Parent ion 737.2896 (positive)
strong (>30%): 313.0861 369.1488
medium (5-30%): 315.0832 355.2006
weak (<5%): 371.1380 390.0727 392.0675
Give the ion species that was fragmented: [2M+H]+. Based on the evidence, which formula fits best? C17H24N2O5S. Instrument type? Bruker timsTOF Pro 2. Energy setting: 20 eV. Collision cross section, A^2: 260.2.
